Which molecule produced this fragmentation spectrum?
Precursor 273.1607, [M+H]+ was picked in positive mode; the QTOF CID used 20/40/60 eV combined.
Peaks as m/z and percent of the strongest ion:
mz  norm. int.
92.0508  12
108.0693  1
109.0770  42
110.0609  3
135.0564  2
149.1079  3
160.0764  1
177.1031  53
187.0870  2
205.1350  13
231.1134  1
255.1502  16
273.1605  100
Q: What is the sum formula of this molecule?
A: C16H20N2O2
Q: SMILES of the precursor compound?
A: O=C(Nc1cccc(NC(=O)C2CC2)c1)C1CCCC1
